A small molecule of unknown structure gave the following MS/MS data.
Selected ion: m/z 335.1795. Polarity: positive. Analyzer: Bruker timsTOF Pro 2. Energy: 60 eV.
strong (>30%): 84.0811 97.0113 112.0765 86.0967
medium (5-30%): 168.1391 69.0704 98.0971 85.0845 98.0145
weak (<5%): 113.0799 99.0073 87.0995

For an [M+H]+ ion, the uncharged species has mass 335.1795 - 1.0073 = 334.1722 Da.
My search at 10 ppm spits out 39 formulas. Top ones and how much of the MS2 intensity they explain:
C15H27FN2O3S -1.3 ppm, 96%
C18H26N2O2S +2.2 ppm, 95%
C13H24F2N6S -8.7 ppm, 96%
No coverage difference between C18H26N2O2S and C13H24F2N6S was observed; formula = C18H26N2O2S (+2.2 ppm, RDBE 7).
Main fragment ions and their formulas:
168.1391 C10H18NO+, loss of C8H9NOS
112.0765 C6H10NO+, loss of C12H17NOS
98.0971 C6H12N+, loss of C12H15NO2S
97.0113 C5H5S+, loss of C13H22N2O2
86.0967 C5H12N+, loss of C13H15NO2S
84.0811 C5H10N+, loss of C13H17NO2S; tetrahydropyridinium (piperidine type)
69.0704 C5H9+, loss of C13H18N2O2S
The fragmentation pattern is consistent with O=C(CCc1cccs1)N1CCC(C(=O)N2CCCCC2)CC1, formula C18H26N2O2S.
